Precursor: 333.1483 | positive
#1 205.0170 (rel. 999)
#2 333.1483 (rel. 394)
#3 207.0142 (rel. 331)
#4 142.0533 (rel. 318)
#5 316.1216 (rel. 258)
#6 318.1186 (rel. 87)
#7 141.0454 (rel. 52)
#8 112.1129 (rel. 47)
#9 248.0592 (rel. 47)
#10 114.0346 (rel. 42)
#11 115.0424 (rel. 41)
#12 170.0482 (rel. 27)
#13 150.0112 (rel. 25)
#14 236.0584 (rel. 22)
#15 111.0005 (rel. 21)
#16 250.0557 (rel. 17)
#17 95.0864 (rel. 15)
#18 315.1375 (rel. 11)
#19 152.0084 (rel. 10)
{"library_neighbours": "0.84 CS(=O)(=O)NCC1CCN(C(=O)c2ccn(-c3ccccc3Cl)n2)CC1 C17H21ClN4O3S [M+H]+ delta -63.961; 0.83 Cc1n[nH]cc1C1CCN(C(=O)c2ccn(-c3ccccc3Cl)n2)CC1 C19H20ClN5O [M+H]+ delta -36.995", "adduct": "[M+H]+", "candidate_formulas": "C17H21ClN4O (+1.9 ppm), C11H22F2N2O7 (+4.6 ppm), C12H27ClFN2O3P (-6.5 ppm), C14H27ClF2O2S (+6.6 ppm); 56 CHNOPSFCl formulas within 10 ppm", "formula": "C17H21ClN4O", "precursor_ion": "C17H22ClN4O+", "fragments": "316.1216 C17H19ClN3O+, 205.0170 C10H6ClN2O+, 142.0533 C9H6N2+, 141.0454 C9H5N2+, 112.1129 C7H14N+", "neutral_losses": "H3N (ammonia) to 316.1216", "smiles": "CC(N)C1CCCN(C(=O)c2ccn(-c3cccc(Cl)c3)n2)C1", "instrument": "Bruker timsTOF Pro 2", "collision_energy": "stepped 20/40/60 eV", "ccs": "184.5"}
